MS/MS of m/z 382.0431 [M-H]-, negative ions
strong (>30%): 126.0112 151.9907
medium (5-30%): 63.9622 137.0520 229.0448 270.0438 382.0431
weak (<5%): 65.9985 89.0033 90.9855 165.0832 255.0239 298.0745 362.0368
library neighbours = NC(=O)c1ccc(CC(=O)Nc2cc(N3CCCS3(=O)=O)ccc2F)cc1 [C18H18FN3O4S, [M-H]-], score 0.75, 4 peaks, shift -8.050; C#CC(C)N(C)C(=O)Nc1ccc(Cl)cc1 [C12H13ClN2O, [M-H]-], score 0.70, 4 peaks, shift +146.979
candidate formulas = C16H15ClFN3O3S (-0.8 ppm), C9H6F5N9O3 (-2.6 ppm), C12H18Cl2F3NO5 (-2.7 ppm), C10H18N5O5PS2 (+4.4 ppm); 91 CHNOPSFCl formulas within 5 ppm
formula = C16H15ClFN3O3S
precursor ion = C16H14ClFN3O3S-
smiles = c1(NC(=O)Cc2ccc(Cl)cn2)cc(N2CCCS2(=O)=O)ccc1F
instrument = Orbitrap ID-X, MSn scans merged into one pseudo-MS2
collision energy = stepped or merged NCE 20/30/40/60
